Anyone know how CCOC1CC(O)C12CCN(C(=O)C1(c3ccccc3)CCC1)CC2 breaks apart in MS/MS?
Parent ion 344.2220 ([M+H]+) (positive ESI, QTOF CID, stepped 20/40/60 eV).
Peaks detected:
mz,intensity,formula
77.038,44,C6H5+
91.054,372,C7H7+
103.054,436,C8H7+
116.062,65,C9H8+
129.070,65,C10H9+
131.086,999,C10H11+
186.150,48,C10H20NO2+
344.223,608,C21H30NO3+
Ion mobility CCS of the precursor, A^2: 182.4
